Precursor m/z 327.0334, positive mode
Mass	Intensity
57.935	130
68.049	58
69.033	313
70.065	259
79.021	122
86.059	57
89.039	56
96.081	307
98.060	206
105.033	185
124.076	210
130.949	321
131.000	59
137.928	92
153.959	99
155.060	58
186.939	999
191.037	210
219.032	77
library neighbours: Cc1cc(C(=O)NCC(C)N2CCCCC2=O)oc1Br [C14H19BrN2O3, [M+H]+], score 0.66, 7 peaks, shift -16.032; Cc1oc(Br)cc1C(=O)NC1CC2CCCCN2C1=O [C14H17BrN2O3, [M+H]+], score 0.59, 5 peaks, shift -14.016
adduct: [M+H-H2O]+
formula: C13H17BrN2O4
precursor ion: C13H16BrN2O3+
fragments: 186.939 C6H4BrO2+, 130.949 C4H4Br+, 69.033 C4H5O+
diagnostic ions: 70.065 = pyrrolinium (proline/pyrrolidine immonium)
groups: amide, lactam, alcohol, furan, aryl bromide
smiles: Cc1cc(C(=O)NCC(O)CN2CCCC2=O)oc1Br
instrument: Orbitrap ID-X
collision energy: 60% (normalized)
